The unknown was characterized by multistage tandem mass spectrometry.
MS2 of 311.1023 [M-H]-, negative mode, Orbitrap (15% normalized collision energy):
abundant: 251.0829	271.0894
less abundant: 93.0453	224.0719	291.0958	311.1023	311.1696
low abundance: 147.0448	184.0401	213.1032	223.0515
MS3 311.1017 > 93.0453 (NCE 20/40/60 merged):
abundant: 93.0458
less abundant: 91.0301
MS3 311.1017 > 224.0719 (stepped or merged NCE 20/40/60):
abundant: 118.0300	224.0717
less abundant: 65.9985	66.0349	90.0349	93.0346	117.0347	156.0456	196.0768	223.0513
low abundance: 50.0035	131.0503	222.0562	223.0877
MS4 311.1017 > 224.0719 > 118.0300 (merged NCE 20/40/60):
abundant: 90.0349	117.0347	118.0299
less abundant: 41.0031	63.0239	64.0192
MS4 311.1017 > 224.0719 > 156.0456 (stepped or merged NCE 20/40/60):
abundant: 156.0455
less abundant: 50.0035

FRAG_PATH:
C15H14F3N2O2- -(C10H9F3O2)-> C5H5N2-
C15H14F3N2O2- -(CH4F3N)-> C14H10NO2- -(C7H6O)-> C7H4NO-
C15H14F3N2O2- -(CH4F3N)-> C14H10NO2- -(C4H4O)-> C10H6NO-
1. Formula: C15H15F3N2O2
2. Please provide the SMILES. N#CCCCNC(=O)C1Cc2ccccc2OC1C(F)(F)F
3. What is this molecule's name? rac-(2R,3R)-N-(3-cyanopropyl)-2-(trifluoromethyl)-3,4-dihydro-2H-1-benzopyran-3-carboxamide
